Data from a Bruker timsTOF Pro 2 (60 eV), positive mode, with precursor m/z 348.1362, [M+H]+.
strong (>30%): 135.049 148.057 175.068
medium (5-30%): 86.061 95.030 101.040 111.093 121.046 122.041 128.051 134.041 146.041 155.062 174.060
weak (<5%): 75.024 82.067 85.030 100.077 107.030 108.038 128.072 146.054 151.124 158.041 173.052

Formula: C17H18FN3O4
Smiles: O=C(O)CC1CN(C(=O)Cc2ccn(-c3ccc(F)cc3)n2)CCO1
Name: 2-(4-{2-[1-(4-fluorophenyl)-1H-pyrazol-3-yl]acetyl}morpholin-2-yl)acetic acid
